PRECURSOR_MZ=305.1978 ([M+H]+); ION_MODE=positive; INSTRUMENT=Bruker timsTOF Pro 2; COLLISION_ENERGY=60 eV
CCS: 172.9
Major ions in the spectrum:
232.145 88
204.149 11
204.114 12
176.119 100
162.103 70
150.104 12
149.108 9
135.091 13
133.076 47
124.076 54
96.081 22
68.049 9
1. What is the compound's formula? C16H24N4O2
2. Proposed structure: CNC(=O)CC1(O)CCCN(c2cc(C)nc(C3CC3)n2)C1
